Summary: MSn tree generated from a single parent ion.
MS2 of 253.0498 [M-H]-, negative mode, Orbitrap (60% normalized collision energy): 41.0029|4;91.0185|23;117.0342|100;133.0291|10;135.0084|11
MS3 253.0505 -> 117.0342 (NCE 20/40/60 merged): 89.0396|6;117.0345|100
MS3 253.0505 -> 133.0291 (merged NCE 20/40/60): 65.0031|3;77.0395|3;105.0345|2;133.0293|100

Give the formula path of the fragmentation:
C15H9O4- -(C7H4O3)-> C8H5O-
C15H9O4- -(C7H4O2)-> C8H5O2-
- What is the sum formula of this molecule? C15H10O4
- Assigned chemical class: Phenylpropanoids and polyketides > Flavonoids > Flavones
- What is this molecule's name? 4',5-Dihydroxyflavone
- Suggested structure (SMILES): O=c1cc(-c2ccc(O)cc2)oc2cccc(O)c12
